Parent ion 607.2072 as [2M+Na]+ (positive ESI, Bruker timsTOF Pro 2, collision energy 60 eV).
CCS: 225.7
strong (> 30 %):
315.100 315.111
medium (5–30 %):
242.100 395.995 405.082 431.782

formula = C11H20N2O5S
rdbe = 3
smiles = CC(CNC(=O)C1CCCCN1S(C)(=O)=O)C(=O)O
name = 3-[(1-methanesulfonylpiperidin-2-yl)formamido]-2-methylpropanoic acid
